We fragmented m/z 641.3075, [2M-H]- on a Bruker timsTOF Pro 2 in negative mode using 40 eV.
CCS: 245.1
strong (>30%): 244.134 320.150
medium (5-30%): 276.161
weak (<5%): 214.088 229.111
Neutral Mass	321.1576
Formula	C17H23NO5
Precursor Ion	C34H45N2O10-
Rdbe	7
Smiles	COc1c(C)cc(C(=O)N2CC(OC)CC2CC(=O)O)cc1C
